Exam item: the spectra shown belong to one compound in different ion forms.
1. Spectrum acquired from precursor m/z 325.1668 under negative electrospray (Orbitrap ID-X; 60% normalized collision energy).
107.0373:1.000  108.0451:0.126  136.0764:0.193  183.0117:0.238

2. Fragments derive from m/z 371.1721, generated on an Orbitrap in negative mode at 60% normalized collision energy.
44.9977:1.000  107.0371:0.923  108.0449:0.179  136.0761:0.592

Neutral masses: 326.1741 from 325.1668 as [M-H]-; 326.1739 from 371.1721 as [M+HCOO]-.
{"formula": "C18H22N4O2", "fragments": "from the [M+HCOO]- precursor, 136.0761 C8H10NO-; 108.0449 C6H6NO-", "smiles": "CCOc1cccc(NC(=O)NC2CCN(c3ccccn3)C2)c1"}
